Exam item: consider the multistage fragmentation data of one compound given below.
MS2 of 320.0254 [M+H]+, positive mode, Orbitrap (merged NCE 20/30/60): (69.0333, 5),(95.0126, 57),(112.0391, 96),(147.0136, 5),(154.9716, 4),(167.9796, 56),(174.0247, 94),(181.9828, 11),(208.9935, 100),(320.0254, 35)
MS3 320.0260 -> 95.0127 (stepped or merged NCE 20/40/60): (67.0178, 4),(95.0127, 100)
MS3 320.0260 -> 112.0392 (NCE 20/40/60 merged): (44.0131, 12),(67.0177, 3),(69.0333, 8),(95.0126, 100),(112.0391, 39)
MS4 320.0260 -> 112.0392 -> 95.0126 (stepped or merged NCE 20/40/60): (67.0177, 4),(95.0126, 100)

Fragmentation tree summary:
C14H11ClN3O2S+ -(C9H8ClN3S)-> C5H3O2+
C14H11ClN3O2S+ -(C9H5ClN2S)-> C5H6NO2+ -(H3N)-> C5H3O2+
{"formula": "C14H10ClN3O2S", "smiles": "c1(-c2ccc(Cl)cc2)csc(NNC(=O)c2ccco2)n1"}
